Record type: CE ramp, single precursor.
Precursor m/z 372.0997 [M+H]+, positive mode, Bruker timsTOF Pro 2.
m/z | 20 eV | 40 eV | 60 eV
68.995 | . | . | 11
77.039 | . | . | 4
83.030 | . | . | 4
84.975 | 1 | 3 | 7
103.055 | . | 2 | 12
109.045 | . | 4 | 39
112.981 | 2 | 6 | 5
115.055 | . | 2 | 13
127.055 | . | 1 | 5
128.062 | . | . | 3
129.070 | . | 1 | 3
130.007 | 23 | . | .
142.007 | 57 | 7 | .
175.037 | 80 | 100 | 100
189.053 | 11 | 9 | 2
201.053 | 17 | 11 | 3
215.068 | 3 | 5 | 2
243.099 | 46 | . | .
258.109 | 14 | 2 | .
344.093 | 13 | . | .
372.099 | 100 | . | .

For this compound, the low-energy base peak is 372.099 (C16H17F3N3O2S+) and the high-energy base peak is 175.037 (C8H6F3O+).
- Give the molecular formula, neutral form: C16H16F3N3O2S
- Record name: 4-(2-methyl-2-{[4-(trifluoromethoxy)phenyl]methyl}pyrrolidine-1-carbonyl)-1,2,3-thiadiazole
- 2D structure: CC1(Cc2ccc(OC(F)(F)F)cc2)CCCN1C(=O)c1csnn1
